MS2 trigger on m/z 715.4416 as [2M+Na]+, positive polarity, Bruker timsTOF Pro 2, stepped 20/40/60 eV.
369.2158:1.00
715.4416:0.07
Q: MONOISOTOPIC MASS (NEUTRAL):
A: 346.2256
Q: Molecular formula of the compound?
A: C20H30N2O3
Q: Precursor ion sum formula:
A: C40H60N4NaO6+
Q: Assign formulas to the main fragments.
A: 369.2158 C20H30N2NaO3+
